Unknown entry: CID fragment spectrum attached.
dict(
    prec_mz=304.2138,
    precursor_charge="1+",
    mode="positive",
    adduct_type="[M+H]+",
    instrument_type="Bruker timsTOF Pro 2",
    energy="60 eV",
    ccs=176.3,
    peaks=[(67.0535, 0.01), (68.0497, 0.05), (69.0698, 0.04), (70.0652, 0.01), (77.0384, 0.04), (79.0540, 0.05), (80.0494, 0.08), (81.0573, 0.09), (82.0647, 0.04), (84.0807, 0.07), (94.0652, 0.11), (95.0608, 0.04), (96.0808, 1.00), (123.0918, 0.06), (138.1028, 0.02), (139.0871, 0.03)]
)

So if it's [M+H]+, the molecule itself is 304.2138 - 1.0073 = 303.2065 Da.
Candidates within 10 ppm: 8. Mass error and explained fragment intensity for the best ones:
C13H26FN5O2 -1.7 ppm, 98%
C16H25N5O +2.0 ppm, 100%
C14H30N3O2P -3.4 ppm, 98%
Fragment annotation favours C16H25N5O, with a +2.0 ppm error and RDBE of 7.
What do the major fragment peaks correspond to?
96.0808 C6H10N+, loss of C10H16N4O
94.0652 C6H8N+, loss of C10H18N4O
84.0807 C5H10N+, loss of C11H16N4O
81.0573 C5H7N+, loss of C11H19N4O
80.0494 C5H6N+, loss of C11H20N4O
In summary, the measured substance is c1(C(C)(C)C)nc(CN2CCCC2Cn2cc(C)cn2)no1, of composition C16H25N5O.
